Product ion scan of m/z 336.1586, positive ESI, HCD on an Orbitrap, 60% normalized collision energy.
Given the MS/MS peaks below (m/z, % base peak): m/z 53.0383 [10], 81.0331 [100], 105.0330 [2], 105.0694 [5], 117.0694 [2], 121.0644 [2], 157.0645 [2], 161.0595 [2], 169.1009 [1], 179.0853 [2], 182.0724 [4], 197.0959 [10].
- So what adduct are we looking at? [M+H]+
- What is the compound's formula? C21H21NO3
- Deduced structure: Cc1ccc(O)c(C(CC(=O)NCc2ccco2)c2ccccc2)c1
- Identified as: N-(furan-2-ylmethyl)-3-(2-hydroxy-5-methylphenyl)-3-phenylpropanamide
